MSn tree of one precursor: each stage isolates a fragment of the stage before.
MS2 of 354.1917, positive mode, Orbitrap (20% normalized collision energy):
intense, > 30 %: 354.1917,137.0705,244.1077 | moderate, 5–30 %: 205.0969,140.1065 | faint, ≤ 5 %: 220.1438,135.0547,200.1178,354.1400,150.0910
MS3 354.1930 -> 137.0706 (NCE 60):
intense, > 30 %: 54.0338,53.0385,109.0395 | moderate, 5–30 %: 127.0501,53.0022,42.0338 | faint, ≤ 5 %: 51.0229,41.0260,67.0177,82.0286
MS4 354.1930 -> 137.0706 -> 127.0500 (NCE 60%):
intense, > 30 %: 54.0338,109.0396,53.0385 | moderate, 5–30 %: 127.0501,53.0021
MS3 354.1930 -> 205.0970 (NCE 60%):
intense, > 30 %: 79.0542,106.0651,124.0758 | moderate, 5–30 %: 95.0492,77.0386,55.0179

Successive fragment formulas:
C19H24N5O2+ -(C12H15N3O)-> C7H9N2O+
ADDUCT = [M+H]+
FORMULA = C19H23N5O2
SMILES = CCn1nc(C)cc1C(=O)N1CCC(n2c(=O)[nH]c3ccccc32)CC1
